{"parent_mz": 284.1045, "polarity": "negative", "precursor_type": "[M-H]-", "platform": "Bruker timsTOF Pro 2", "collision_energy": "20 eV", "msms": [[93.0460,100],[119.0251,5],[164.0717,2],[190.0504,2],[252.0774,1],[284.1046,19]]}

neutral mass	285.1113
precursor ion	C15H14N3O3-
fragments	119.0251 C6H3N2O-, 93.0460 C5H5N2-
formula	C15H15N3O3
rdbe	10
groups	ester, amide, methoxy, benzene ring, pyrimidine
smiles	COC(=O)c1ccc(C)c(NC(=O)Cc2cncnc2)c1
